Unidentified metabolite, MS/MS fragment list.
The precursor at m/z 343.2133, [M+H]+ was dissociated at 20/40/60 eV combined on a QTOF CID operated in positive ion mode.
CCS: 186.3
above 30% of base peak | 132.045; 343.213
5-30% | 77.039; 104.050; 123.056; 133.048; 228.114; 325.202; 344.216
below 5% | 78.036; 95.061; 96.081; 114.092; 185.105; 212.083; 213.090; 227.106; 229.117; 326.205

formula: C19H26N4O2
groups: amide, alcohol, tertiary amine, benzene ring, piperidine, pyrazole
smiles: Cc1cc(C(=O)Nc2cccc(CN3CCC(CO)CC3)c2)n(C)n1
name: N-(3-{[4-(hydroxymethyl)piperidin-1-yl]methyl}phenyl)-1,3-dimethyl-1H-pyrazole-5-carboxamide
